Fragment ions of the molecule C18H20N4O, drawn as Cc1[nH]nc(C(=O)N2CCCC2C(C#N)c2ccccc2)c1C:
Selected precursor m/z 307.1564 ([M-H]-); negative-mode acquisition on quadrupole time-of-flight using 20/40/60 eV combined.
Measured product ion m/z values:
# Intense (> 30 %)
307.157 [C18H19N4O-]	138.067 [C6H8N3O-]
# Moderate (5–30 %)
280.145 [C17H18N3O-]	190.099 [C10H12N3O-]	178.098 [C9H12N3O-]	168.082 [C12H10N-]	116.050 [C8H6N-]	95.062 [C5H7N2-]
CCS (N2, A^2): 175.3
